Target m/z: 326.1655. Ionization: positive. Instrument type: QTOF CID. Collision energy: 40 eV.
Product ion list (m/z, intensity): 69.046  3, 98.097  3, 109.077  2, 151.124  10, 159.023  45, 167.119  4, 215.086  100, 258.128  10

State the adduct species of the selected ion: [M+H]+. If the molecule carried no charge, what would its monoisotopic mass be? 325.1572. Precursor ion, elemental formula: C14H24N5O2S+. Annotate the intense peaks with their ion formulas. 258.128 C11H20N3O2S+, 215.086 C9H15N2O2S+, 151.124 C9H15N2+, 69.046 C3H5N2+. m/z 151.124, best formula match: C9H15N2+. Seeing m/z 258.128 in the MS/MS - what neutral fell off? C3H4N2. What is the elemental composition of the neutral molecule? C14H23N5O2S. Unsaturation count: 6. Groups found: sulfonamide, imidazole, pyrazole. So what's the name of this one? N-[2-(1H-imidazol-1-yl)ethyl]-3,5-dimethyl-1-(2-methylpropyl)-1H-pyrazole-4-sulfonamide. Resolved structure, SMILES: n1ccn(CCNS(=O)(=O)c2c(C)nn(CC(C)C)c2C)c1.
